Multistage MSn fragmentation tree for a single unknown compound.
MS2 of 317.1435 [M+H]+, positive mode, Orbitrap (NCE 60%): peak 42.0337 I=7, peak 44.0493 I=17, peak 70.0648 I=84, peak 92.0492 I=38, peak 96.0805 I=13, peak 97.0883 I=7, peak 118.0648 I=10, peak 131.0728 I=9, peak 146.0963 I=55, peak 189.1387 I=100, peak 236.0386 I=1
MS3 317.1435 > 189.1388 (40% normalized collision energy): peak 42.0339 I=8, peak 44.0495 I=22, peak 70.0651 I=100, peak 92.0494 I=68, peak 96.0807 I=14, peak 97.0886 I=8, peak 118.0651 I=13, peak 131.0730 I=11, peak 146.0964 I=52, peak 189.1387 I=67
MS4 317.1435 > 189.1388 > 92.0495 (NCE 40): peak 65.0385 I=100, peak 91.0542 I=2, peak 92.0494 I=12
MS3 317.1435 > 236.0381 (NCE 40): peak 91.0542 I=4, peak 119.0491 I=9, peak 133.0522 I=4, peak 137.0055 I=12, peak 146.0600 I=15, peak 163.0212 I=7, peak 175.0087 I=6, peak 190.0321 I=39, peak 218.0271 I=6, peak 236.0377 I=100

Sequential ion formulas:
C16H21N4OS+ -(C4H4N2OS)-> C12H17N2+ -(C6H11N)-> C6H6N+
Formula: C16H20N4OS
Smiles: O=C(CN1CCC(Cc2cccnc2)CC1)Nc1nccs1
